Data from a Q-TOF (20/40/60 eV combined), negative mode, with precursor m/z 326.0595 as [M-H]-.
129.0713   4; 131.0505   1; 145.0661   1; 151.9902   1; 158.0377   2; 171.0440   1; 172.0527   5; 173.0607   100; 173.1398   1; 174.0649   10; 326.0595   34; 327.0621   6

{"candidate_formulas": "C11H14ClN7OS (-0.4 ppm), C18H14ClNO3 (+1.7 ppm), C10H15ClF5NO3 (+2.2 ppm), C11H10F5N3O3 (+7.8 ppm), C9H17ClF3NO6 (-8.8 ppm); 79 CHNOPSFCl formulas within 10 ppm", "formula": "C18H14ClNO3", "fragments": "173.0607 C11H9O2-, 129.0713 C10H9-", "smiles": "Cc1ccc2c(=O)cc(C(=O)Nc3ccc(Cl)cc3)oc2c1C", "name": "N-(4-chlorophenyl)-7,8-dimethyl-4-oxo-4H-chromene-2-carboxamide"}
